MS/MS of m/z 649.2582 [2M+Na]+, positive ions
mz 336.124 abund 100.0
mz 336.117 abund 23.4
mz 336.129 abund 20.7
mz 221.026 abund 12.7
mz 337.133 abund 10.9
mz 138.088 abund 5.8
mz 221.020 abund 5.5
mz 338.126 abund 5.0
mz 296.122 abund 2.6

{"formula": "C15H23NO4S", "smiles": "C(O)C1CCCCN1CCS(=O)(=O)c1cccc(OC)c1", "name": "{1-[2-(3-methoxybenzenesulfonyl)ethyl]piperidin-2-yl}methanol", "instrument": "Bruker timsTOF Pro 2", "collision_energy": "40 eV", "ccs": "246.3"}
